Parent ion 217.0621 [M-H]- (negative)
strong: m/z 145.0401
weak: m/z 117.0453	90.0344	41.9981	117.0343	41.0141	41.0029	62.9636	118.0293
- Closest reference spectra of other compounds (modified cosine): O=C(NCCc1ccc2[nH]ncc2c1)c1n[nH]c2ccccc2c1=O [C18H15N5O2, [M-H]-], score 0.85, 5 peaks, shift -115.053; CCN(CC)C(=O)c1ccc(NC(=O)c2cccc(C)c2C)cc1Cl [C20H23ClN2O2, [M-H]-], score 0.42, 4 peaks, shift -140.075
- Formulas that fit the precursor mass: C11H10N2O3 (+1.1 ppm), C9H12F2N2S (+2.1 ppm), C8H14ClF3O (+3.9 ppm), C7H14F3O2P (+4.7 ppm); 7 CHNOPSFCl formulas within 5 ppm
- Formula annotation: C11H10N2O3
- Can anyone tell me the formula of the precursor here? C11H9N2O3-
- Peak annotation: 145.0401 C8H5N2O-, 117.0453 C7H5N2-
- Total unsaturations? 8
- Can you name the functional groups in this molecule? carboxylic acid, benzene ring
- Structure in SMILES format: O=C(O)CCn1ncc(=O)c2ccccc21
- What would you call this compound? 3-(4-oxocinnolin-1(4H)-yl)propanoic acid
- Which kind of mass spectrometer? Orbitrap ID-X
- Energy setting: NCE 60%
